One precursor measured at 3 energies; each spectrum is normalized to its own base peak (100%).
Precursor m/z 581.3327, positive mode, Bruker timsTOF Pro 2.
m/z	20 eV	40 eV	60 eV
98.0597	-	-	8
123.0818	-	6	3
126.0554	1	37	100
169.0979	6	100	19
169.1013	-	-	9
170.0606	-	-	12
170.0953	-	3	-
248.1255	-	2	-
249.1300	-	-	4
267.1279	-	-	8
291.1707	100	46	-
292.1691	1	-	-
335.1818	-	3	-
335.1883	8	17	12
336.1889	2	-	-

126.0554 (C6H8NO2+) becomes the base peak at high energy, while 291.1707 (C16H23N2O3+) holds that role at low energy.
ADDUCT: [2M+H]+
FRAGMENTS: 291.1707 C16H23N2O3+; 170.0606 C11H8NO+; 169.0979 C8H13N2O2+; 126.0554 C6H8NO2+
FORMULA: C16H22N2O3
SMILES: Cc1cc(C)cc(OCCNC(=O)C2CC(=O)N(C)C2)c1
